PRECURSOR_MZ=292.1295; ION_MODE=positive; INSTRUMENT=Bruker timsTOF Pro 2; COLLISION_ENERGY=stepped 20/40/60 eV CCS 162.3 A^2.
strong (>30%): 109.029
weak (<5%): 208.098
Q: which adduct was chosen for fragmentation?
[M+H]+
Exact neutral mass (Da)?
291.1219
Formulas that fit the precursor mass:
C14H17N3O4 (+1.1 ppm), C15H13N7 (-3.5 ppm), C12H22NO5P (-4.6 ppm), C8H19F2N3O6 (-6.8 ppm), C14H17F4NO (-8.3 ppm); 24 CHNOPSFCl formulas within 10 ppm
What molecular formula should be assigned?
C14H17N3O4
Output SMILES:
Cc1noc(C2C(C)OCCN2C(=O)c2ccoc2C)n1
